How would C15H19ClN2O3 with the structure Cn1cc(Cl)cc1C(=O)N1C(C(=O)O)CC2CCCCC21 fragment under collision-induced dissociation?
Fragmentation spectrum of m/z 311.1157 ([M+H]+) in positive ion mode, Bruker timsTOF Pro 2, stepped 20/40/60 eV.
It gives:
(142.007,100.0)|(124.113,12.6)|(114.011,11.1)|(87.000,7.0)|(311.117,6.3)|(265.111,5.3)|(78.034,4.3)|(168.103,3.2)|(79.042,2.1)
CCS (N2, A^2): 169.0
